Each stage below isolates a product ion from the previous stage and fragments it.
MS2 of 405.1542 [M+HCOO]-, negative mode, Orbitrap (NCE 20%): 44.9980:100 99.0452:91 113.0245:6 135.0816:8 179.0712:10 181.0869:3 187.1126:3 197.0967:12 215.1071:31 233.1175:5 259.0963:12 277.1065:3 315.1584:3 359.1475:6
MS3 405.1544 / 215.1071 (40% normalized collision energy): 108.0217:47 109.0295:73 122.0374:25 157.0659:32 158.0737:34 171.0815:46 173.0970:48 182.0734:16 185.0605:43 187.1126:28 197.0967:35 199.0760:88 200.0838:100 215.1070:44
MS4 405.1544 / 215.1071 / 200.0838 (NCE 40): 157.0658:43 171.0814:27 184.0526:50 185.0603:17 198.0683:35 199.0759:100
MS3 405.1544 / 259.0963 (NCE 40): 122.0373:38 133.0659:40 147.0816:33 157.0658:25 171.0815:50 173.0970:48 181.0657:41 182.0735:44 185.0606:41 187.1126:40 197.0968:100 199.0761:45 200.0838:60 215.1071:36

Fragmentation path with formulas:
C21H25O8-, minus C7H10O6 gives C14H15O2-, minus CH3 gives C13H12O2-
C21H25O8-, minus C6H10O4 gives C15H15O4-
formula: C20H24O6
smiles: C=C1C(=O)OC2CC(C)=CC(=O)C=C(C)C(OC(=O)C(C)=CC)C(O)C12
